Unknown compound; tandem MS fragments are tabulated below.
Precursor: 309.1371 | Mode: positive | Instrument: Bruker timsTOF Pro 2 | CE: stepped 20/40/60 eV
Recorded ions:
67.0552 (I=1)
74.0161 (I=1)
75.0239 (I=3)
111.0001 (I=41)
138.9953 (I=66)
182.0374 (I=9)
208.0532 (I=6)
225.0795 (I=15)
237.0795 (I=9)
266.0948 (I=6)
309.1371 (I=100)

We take [M+H]+, so the intact neutral weighs 309.1371 - 1.0073 = 308.1298 Da.
Taking C16H21ClN2O2 from the 35 candidates at 10 ppm (+2.2 ppm error, RDBE 7).
Formulas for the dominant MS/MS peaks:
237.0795 C12H14ClN2O+, loss of C4H8O
225.0795 C11H14ClN2O+, loss of C5H8O
182.0374 C9H9ClNO+, loss of C7H13NO
138.9953 C7H4ClO+, loss of C9H18N2O
111.0001 C6H4Cl+, loss of C10H18N2O2
Proposed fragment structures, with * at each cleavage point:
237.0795 *C(*)N1CCN(C(=O)c2cccc(Cl)c2)CC1
225.0795 *N1CCN(C(=O)c2cccc(Cl)c2)CC1
138.9953 *C(=O)c1cccc(Cl)c1
111.0001 *c1cccc(Cl)c1
The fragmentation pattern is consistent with c1cc(Cl)cc(C(=O)N2CCN(C3CCOCC3)CC2)c1, formula C16H21ClN2O2.
